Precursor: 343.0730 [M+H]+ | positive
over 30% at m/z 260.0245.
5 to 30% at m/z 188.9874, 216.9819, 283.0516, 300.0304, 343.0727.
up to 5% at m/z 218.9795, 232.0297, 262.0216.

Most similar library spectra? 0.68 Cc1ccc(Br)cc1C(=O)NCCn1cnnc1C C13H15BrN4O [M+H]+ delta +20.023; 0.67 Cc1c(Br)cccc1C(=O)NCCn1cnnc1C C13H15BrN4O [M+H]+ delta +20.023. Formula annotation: C14H16Cl2N4O2. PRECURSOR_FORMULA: C14H17Cl2N4O2+. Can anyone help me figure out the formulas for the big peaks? 283.0516 C12H13Cl2N4+, 260.0245 C11H12Cl2NO2+, 216.9819 C9H7Cl2O2+, 188.9874 C8H7Cl2O+. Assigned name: methyl 2-(3,4-dichlorophenyl)-2-{methyl[(1-methyl-1H-1,2,4-triazol-5-yl)methyl]amino}acetate. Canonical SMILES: COC(=O)C(c1ccc(Cl)c(Cl)c1)N(C)Cc1ncnn1C. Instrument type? Bruker timsTOF Pro 2. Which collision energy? 20 eV. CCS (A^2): 174.8.
